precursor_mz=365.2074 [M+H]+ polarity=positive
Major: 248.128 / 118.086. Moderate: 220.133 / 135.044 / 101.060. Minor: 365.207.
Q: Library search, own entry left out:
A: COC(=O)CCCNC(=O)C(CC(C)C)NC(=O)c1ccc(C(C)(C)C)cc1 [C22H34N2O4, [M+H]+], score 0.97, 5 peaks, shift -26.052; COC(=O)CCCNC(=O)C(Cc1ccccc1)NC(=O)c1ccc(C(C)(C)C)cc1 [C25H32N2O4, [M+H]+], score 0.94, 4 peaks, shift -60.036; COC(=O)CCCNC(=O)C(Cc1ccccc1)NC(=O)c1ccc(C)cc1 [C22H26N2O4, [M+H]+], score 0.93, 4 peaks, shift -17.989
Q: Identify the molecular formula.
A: C19H28N2O5
Q: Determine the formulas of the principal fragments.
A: 248.128 C14H18NO3+; 220.133 C13H18NO2+; 135.044 C8H7O2+; 118.086 C5H12NO2+; 101.060 C5H9O2+
Q: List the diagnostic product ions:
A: 135.044 = methylenedioxybenzyl or methoxybenzoyl
Q: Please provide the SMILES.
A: COC(=O)CCCNC(=O)C(CC(C)C)NC(=O)c1ccc(OC)cc1
Q: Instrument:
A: Orbitrap ID-X
Q: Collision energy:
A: NCE 15%
